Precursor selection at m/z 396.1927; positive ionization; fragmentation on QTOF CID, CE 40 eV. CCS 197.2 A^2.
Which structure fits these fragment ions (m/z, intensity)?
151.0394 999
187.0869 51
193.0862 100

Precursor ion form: [M+H]+
State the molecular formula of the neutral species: C22H25N3O4
Compound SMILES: CC(C)Oc1cc(OC)ccc1C(=O)NC(C)Cn1ncc2ccccc2c1=O
